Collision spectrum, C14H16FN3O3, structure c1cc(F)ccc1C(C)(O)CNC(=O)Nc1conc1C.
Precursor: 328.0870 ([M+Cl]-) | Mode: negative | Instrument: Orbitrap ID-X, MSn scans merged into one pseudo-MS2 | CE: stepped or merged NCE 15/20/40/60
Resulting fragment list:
292.1094 100 C14H15FN3O3-
99.0197 86
41.9982 64 CNO-
328.0856 42
194.0618 41 C10H9FNO2-
251.0831 23
113.0355 12 C4H5N2O2-
137.0405 11 C8H6FO-
97.0405 4 C4H5N2O-
155.0458 3
95.0300 3 C6H4F-
84.0088 2
